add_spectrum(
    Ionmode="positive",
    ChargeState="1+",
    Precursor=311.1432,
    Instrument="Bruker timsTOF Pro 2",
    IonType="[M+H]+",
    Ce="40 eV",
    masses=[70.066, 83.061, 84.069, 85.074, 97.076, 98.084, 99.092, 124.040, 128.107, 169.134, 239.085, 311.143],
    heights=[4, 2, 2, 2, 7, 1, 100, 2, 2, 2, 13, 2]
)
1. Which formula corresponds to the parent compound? C15H22N2O3S
2. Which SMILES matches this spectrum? O=S(=O)(c1ccccc1)N1CCN(CC2CCOC2)CC1
